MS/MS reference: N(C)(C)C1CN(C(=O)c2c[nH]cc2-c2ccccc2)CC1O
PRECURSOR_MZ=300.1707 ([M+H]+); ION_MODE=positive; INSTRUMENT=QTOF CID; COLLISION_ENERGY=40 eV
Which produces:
170.061/100
142.066/26
131.119/17
115.055/17
87.093/6
CCS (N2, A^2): 167.0
